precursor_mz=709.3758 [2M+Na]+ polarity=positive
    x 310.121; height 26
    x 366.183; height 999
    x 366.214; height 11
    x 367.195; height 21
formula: C16H29N3O3S
smiles: Cc1nn(C(C)(C)C)c(C)c1S(=O)(=O)N1CC(C)OC(C)(C)C1
instrument: Bruker timsTOF Pro 2
collision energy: 60 eV
ccs: 278.8
